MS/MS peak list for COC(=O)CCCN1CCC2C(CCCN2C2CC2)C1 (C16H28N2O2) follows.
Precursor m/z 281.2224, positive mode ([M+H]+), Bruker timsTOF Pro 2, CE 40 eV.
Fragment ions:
mass	70.066	95.087	96.082	98.060	100.076	101.060	110.097	112.112	124.113	130.087	138.128	150.129	152.144	156.102	281.223
RelativeIntensity	3	2	5	13	3	100	4	10	15	15	5	3	3	4	6
